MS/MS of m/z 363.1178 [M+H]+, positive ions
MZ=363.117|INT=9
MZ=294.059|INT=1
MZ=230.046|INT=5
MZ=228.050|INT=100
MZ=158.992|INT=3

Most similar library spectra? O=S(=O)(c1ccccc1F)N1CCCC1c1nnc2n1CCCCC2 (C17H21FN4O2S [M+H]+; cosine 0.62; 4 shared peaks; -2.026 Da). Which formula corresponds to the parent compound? C18H19FN2O3S. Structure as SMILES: CN(C(=O)C1CCCN1S(=O)(=O)c1ccc(F)cc1)c1ccccc1. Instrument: Bruker timsTOF Pro 2. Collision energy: 20 eV. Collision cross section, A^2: 176.3.
